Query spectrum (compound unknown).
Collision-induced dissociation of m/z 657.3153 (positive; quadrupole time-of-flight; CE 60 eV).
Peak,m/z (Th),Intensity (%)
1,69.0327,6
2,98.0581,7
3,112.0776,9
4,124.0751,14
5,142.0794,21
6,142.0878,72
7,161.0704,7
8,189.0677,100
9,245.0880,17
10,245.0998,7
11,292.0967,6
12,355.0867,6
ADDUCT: [2M+H]+
PRECURSOR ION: C34H41N8O6+
FRAGMENTS: 189.0677 C10H9N2O2+; 161.0704 C9H9N2O+; 124.0751 C7H10NO+; 112.0776 C6H10NO+; 98.0581 C5H8NO+; 69.0327 C4H5O+
FORMULA: C17H20N4O3
RDBE: 10
GROUPS: amide, lactam, benzene ring, imidazole
SMILES: CCn1c(=O)[nH]c2ccc(C(=O)N3CC(N4CCCC4=O)C3)cc21
